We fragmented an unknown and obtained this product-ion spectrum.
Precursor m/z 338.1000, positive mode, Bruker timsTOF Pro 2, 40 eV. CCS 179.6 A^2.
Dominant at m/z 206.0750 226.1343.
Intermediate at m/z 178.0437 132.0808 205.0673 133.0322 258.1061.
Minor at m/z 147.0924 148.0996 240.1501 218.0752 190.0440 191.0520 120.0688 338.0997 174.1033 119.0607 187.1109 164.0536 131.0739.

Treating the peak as [M+H]+ leaves a neutral of 338.1000 - 1.0073 = 337.0927 Da.
Candidate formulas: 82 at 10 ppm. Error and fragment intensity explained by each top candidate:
C10H14F3N7OS -1.6 ppm, 98%
C15H19N3O2S2 +2.5 ppm, 100%
C13H21FNO4PS +4.2 ppm, 98%
On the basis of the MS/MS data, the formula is C15H19N3O2S2 (+2.5 ppm; 8 rings and double bonds).
With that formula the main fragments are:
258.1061 C14H16N3S+, loss of CH4O2S
218.0752 C11H12N3S+, loss of C4H8O2S
206.0750 C10H12N3S+, loss of C5H8O2S
190.0440 C9H8N3S+, loss of C6H12O2S
178.0437 C8H8N3S+, loss of C7H12O2S
133.0322 C5H9O2S+, loss of C10H11N3S
Fragment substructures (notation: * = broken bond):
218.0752 *CSc1nnc(-c2ccc(CC)cc2)[nH]1
206.0750 *Sc1nnc(-c2ccc(CC)cc2)[nH]1
178.0437 *Sc1nnc(-c2ccc(*)cc2)[nH]1
133.0322 *CC1(C)CS(=O)(=O)C1
Final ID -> CCc1ccc(-c2nnc(SCC3(C)CS(=O)(=O)C3)[nH]2)cc1 | C15H19N3O2S2
